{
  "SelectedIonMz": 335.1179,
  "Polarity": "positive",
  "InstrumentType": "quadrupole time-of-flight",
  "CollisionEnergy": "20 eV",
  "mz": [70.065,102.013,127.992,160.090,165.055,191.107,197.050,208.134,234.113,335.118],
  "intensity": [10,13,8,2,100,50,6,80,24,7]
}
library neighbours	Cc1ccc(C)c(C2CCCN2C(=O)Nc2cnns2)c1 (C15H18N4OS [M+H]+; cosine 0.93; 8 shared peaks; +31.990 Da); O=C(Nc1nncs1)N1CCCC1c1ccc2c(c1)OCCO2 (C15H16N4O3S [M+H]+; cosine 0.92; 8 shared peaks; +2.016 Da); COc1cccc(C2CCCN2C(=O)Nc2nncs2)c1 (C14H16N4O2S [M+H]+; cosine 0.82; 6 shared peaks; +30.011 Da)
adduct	[M+H]+
neutral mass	334.1100
candidate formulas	C15H18N4O3S (+2.0 ppm), C14H23Cl2F3O (+8.4 ppm), C9H23ClN4O5S (+8.5 ppm), C19H20ClFO2 (-8.9 ppm), C12H19F5N2OS (-9.6 ppm); 77 CHNOPSFCl formulas within 10 ppm
formula	C15H18N4O3S
precursor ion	C15H19N4O3S+
diagnostic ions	70.065 = pyrrolinium (proline/pyrrolidine immonium)
smiles	N(C(=O)N1CCCC1c1ccc(OC)c(OC)c1)c1nncs1
